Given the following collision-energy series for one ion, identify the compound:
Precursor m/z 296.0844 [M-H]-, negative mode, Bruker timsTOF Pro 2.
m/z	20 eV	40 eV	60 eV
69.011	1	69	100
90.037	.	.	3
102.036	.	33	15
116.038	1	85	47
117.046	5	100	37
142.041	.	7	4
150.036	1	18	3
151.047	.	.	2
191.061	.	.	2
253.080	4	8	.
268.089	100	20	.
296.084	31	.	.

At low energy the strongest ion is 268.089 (C15H11FN3O-), but at high energy 69.011 (C2HN2O-) outgrows it.
{"fragments": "268.089 C15H11FN3O-; 150.036 C8H5FNO-; 117.046 C7H5N2-; 116.038 C7H4N2-; 69.011 C2HN2O-", "formula": "C16H12FN3O2", "smiles": "Cc1ccc(F)cc1NC(=O)c1cccc(-c2ncon2)c1"}
